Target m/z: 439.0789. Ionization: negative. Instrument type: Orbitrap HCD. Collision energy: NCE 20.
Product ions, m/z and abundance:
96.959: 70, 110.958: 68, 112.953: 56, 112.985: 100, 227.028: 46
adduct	[M+Cl]-
formula	C19H15F3N4O3
groups	amide, benzene ring, pyridine, pyrimidine, trifluoromethyl
smiles	O=C(Cn1cnc2ccccc2c1=O)N1CC(Oc2ccnc(C(F)(F)F)c2)C1
